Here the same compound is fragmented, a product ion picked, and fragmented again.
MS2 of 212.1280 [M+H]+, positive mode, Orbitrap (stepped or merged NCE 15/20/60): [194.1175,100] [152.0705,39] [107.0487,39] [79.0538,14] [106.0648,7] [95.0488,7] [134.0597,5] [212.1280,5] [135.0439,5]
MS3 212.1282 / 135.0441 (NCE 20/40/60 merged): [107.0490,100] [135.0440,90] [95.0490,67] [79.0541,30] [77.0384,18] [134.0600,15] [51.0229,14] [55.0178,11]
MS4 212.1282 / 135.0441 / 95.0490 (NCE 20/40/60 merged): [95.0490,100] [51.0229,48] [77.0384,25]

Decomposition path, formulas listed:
C11H18NO3+, minus C3H11NO gives C8H7O2+, minus C2O gives C6H7O+
Q: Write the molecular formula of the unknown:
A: C11H17NO3
Q: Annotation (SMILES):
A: CC(C)NCC(O)c1ccc(O)c(O)c1
Q: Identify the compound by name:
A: Isoproterenol
